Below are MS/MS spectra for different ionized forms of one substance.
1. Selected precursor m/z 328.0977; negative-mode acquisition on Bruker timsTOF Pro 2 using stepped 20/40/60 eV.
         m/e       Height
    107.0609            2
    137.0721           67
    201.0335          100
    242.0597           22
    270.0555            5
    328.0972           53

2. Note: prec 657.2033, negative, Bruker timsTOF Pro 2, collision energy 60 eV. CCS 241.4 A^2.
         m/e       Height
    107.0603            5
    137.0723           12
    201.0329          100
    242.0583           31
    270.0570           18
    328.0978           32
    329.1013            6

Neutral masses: 329.1050 from 328.0977 as [M-H]-, 329.1053 from 657.2033 as [2M-H]-.
FORMULA: C13H19N3O5S
FRAGMENTS: from the [M-H]- precursor, 270.0555 C10H12N3O4S-, 242.0597 C9H12N3O3S-, 201.0335 C7H9N2O3S-, 137.0721 C7H9N2O-
SMILES: C=C(C)CC(NS(=O)(=O)c1cnn(C2CCOC2)c1)C(=O)O
NAME: 4-methyl-2-[1-(oxolan-3-yl)-1H-pyrazole-4-sulfonamido]pent-4-enoic acid
